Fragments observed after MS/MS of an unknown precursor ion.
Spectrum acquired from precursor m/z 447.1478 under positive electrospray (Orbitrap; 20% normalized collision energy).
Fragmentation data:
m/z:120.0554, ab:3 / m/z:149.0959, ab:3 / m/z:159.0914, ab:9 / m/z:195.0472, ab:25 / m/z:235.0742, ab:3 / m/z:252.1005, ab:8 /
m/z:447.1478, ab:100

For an [M+H]+ ion, the uncharged species has mass 447.1478 - 1.0073 = 446.1405 Da.
Taking C24H22N4O3S from the 136 candidates at 5 ppm (-1.7 ppm error, RDBE 16).
Going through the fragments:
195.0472 C10H11O2S+, loss of C14H12N4O
120.0554 C6H6N3+, loss of C18H17NO3S
Substructures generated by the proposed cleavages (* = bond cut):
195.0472 *S(=O)(=O)c1ccc2c(c1)CCCC2
Correct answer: O=S(=O)(Nc1ccccc1Cc1nc(-c2cccnc2)no1)c1ccc2c(c1)CCCC2 with formula C24H22N4O3S
